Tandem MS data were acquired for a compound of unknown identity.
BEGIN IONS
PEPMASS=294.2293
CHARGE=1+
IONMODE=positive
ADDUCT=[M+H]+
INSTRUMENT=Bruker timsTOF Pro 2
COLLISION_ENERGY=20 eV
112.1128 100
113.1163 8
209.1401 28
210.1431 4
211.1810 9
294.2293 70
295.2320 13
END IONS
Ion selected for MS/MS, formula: C15H28N5O+
Can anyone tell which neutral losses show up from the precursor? C5H11N (piperidine) to 209.1401
Empirical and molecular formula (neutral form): C15H27N5O
Can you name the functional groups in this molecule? methoxy, tertiary amine, piperidine, pyrrolidine
Inferred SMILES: COC1CC(c2nc(C)n[nH]2)N(CCN2CCCCC2)C1
